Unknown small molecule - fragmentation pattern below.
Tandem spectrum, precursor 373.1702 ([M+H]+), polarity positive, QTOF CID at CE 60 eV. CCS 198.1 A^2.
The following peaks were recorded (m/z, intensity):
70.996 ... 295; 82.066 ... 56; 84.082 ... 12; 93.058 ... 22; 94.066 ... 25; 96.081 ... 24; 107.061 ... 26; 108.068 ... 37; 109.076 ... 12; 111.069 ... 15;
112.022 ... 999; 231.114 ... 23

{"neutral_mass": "372.1620", "precursor_ion": "C19H25N4O2S+", "fragments": "112.022 C5H6NS+; 108.068 C6H8N2+; 82.066 C5H8N+", "formula": "C19H24N4O2S", "rdbe": "10", "groups": "amide; tertiary amine; benzene ring; piperidine; thiazole", "smiles": "CC(=O)Nc1ccc(NC(=O)C2CCN(Cc3csc(C)n3)CC2)cc1"}
